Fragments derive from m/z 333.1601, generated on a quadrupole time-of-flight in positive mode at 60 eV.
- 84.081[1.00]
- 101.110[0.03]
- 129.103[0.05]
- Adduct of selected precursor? [M+H]+
- Provide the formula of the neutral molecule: C13H24N4O4S
- Which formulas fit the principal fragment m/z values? 129.103 C6H13N2O+; 84.081 C5H10N+
- What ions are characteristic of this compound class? 84.081 = tetrahydropyridinium (piperidine type)
- Structure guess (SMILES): CS(=O)(=O)N1CCC(NC(=O)NC2CCCCNC2=O)CC1
